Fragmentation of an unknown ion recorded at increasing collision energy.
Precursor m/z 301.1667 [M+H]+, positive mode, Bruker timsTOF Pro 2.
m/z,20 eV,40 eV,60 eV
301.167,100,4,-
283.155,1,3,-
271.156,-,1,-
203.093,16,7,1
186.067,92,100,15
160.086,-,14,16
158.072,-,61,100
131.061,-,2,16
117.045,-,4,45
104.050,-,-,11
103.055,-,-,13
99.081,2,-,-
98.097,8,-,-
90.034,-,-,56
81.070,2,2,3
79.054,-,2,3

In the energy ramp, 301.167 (C16H21N4O2+) starts as the base peak and 158.072 (C9H8N3+) ends as it.
What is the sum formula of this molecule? C16H20N4O2
Can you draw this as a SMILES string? Cc1nnc(-c2ccc(C(=O)NC3CCOC3(C)C)cc2)[nH]1
Give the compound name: N-(2,2-dimethyloxolan-3-yl)-4-(5-methyl-4H-1,2,4-triazol-3-yl)benzamide
